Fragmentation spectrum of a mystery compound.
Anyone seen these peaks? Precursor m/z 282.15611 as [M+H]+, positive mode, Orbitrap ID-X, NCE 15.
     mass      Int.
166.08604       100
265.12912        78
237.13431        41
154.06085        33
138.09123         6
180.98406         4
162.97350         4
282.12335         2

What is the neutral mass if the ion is [M+H]+? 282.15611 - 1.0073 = 281.1488 Da.
Formula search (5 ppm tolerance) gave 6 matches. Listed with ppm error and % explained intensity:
C12H19N5O3 +0.2 ppm, 97%
C12H27NO2S2 +1.8 ppm, 45%
C7H20ClN9O +3.2 ppm, 95%
C9H20FN5O4 -3.9 ppm, 45%
Rather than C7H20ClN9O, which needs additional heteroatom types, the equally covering C12H19N5O3 is selected (+0.2 ppm, RDBE 6).
Taking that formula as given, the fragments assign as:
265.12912 C12H17N4O3+, loss of ammonia (H3N)
237.13431 C11H17N4O2+, loss of formamide (or NH3 + CO) (CH3NO)
166.08604 C9H12NO2+, loss of C3H8N4O
154.06085 C6H8N3O2+, loss of C6H12N2O
138.09123 C8H12NO+, loss of C4H8N4O2
The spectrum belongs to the C12H19N5O3 compound Cn1cnn(CCC(=O)N2CCCCC2C(N)=O)c1=O.
